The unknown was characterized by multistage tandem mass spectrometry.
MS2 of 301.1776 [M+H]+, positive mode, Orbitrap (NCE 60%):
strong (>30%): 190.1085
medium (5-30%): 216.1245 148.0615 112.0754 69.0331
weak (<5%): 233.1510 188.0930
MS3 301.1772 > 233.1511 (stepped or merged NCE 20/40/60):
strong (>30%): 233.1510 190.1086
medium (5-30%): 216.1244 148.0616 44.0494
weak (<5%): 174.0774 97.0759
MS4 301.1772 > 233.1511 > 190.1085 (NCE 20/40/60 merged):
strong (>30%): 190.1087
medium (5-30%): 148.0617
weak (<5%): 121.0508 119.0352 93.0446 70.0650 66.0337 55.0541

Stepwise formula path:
C15H21N6O+ -(C4H4O)-> C11H17N6+ -(C2H5N)-> C9H12N5+
Which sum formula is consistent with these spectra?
C15H20N6O
What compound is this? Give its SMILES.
O=C(NCCn1ncc2c(N3CCCC3)ncnc21)C1CC1
